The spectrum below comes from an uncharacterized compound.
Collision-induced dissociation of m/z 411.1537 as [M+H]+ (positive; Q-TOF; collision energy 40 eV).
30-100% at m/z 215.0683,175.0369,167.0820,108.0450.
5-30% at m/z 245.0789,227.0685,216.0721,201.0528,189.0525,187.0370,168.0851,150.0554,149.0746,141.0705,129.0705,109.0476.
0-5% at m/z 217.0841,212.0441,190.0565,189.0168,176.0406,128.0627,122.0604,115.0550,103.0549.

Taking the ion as [M+H]+, the neutral mass is 411.1537 - 1.0073 = 410.1464 Da.
180 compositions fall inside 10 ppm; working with C20H21F3N2O4 (+2.6 ppm; RDBE 10).
Observed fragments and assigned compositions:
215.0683 C11H10F3O+, loss of C9H12N2O3
201.0528 C10H8F3O+, loss of C10H14N2O3
189.0525 C9H8F3O+, loss of C11H14N2O3
175.0369 C8H6F3O+, loss of C12H16N2O3
167.0820 C8H11N2O2+, loss of C12H11F3O2
Bond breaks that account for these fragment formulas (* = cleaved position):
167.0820 *NC(=O)CCc1ccc(=O)[nH]c1
Name: 3-(6-oxo-1,6-dihydropyridin-3-yl)-N-{4-[3-(trifluoromethoxy)phenyl]oxan-4-yl}propanamide; Formula: C20H21F3N2O4; SMILES: O=C(CCc1ccc(=O)[nH]c1)NC1(c2cccc(OC(F)(F)F)c2)CCOCC1
